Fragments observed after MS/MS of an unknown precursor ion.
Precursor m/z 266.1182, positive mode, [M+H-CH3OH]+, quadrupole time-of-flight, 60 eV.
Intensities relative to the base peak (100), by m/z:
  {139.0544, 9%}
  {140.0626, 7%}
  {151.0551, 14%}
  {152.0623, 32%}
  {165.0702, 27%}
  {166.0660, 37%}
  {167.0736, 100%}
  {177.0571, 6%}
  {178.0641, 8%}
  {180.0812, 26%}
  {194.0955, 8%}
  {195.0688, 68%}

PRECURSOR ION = C17H16NO2+
FORMULA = C18H19NO3
RDBE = 10
SMILES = COC(=O)CCC(=O)N(C)c1ccccc1-c1ccccc1
